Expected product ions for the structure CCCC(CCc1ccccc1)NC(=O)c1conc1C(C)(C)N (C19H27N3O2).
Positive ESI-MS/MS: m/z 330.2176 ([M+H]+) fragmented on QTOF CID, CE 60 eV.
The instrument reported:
68.0142 [7], 91.0551 [100], 96.0087 [20], 105.0705 [5]
